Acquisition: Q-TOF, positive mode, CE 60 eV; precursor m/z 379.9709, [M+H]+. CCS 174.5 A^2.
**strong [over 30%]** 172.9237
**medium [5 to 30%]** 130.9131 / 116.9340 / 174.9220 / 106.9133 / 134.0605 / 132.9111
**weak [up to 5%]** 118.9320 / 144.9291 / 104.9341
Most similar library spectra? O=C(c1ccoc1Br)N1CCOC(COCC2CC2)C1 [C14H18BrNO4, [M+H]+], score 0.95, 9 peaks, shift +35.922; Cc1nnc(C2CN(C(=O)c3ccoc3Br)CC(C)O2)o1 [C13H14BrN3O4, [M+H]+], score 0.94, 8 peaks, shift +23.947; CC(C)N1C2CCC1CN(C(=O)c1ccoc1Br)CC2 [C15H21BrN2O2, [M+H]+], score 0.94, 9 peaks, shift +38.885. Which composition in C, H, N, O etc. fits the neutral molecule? C14H10BrN3O3S. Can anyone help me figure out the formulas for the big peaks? 172.9237 C5H2BrO2+; 144.9291 C4H2BrO+; 116.9340 C3H2Br+. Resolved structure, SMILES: COc1ccc(-c2nsc(NC(=O)c3ccoc3Br)n2)cc1.
